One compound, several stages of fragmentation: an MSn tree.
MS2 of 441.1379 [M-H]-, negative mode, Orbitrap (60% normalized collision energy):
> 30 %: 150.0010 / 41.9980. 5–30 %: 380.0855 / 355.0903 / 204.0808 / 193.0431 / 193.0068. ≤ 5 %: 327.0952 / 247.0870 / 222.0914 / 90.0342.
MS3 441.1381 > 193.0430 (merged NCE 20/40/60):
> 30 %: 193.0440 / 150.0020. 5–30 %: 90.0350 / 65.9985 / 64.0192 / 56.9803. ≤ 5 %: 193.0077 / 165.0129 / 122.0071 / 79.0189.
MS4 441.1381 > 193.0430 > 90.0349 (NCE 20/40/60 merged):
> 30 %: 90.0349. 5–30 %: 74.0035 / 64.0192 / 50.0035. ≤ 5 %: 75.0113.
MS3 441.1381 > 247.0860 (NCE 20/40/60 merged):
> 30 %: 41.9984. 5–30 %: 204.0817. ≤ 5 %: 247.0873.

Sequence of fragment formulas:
C25H21N4O2S- -(C16H12N2O)-> C9H9N2OS-
C25H21N4O2S- -(C9H10N2OS)-> C16H11N2O-
Question: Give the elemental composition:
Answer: C25H22N4O2S
Question: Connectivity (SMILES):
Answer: CN1CCc2c(sc(NC(=O)c3cc(-c4ccccc4)nc4ccccc34)c2C(N)=O)C1
